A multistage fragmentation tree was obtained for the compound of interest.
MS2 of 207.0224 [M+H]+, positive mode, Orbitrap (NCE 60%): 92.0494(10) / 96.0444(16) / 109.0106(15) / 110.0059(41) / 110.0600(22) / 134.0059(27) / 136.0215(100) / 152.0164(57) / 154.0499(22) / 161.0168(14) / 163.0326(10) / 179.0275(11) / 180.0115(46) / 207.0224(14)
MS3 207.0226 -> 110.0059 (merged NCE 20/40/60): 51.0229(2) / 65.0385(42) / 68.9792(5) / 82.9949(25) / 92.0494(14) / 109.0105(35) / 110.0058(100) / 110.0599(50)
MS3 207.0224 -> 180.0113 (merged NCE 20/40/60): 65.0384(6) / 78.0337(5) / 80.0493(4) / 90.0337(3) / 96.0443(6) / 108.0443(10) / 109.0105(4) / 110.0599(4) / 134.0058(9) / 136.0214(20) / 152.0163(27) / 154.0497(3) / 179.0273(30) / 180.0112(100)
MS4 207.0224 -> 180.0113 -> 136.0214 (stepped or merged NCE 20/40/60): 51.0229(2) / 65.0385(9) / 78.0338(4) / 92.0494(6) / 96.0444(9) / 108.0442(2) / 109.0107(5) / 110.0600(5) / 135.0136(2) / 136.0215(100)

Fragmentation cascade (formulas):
C9H7N2O2S+ -(CHN)-> C8H6NO2S+ -(CO2)-> C7H6NS+
1. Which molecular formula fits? C9H6N2O2S
2. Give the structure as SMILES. c1cc(-c2cscn2)ncc1C(=O)O
